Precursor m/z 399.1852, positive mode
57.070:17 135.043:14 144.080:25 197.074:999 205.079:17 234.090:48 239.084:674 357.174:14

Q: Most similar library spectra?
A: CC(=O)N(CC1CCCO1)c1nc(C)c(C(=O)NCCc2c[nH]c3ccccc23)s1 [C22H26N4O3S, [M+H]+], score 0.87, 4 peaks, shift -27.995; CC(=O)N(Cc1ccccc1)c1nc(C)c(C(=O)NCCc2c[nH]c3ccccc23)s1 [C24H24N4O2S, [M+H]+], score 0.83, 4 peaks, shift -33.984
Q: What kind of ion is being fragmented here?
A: [M+H]+
Q: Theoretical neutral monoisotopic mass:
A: 398.1776
Q: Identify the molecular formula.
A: C21H26N4O2S
Q: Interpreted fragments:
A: 239.084 C11H15N2O2S+, 197.074 C9H13N2OS+
Q: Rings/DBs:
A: 11
Q: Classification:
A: Indoles
Q: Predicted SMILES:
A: CC(=O)N(CC(C)C)c1nc(C)c(C(=O)NCCc2c[nH]c3ccccc23)s1
Q: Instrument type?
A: Orbitrap ID-X
Q: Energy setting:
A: NCE 30
